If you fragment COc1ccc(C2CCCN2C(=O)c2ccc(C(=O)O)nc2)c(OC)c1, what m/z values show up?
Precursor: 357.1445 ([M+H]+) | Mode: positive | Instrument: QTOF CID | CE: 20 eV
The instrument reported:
> 30 %: 219.077, 288.087, 311.138, 357.145
5–30 %: 150.020, 206.117, 242.082, 339.134
CCS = 179.8
